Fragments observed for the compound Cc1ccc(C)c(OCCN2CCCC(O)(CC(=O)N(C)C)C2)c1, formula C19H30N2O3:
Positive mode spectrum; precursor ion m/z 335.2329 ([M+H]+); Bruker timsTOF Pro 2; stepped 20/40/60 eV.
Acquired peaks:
**above 30% of base peak** 335.234 [C19H31N2O3+] 244.170 [C16H22NO+] 317.223 [C19H29N2O2+]
**5-30%** 95.073 [C6H9N+] 123.104 [C8H13N+] 108.081 [C7H10N+] 122.097 [C8H12N+]
